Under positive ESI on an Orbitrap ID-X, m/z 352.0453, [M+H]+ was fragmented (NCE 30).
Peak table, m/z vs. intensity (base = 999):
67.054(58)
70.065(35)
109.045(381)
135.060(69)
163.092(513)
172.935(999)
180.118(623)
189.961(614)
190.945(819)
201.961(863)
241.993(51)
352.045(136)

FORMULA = C15H15BrFN3O
GROUPS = amide, benzene ring, pyrrolidine, pyrazole, aryl fluoride, aryl bromide
SMILES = O=C(c1[nH]ncc1Br)N1CCCC1Cc1cccc(F)c1
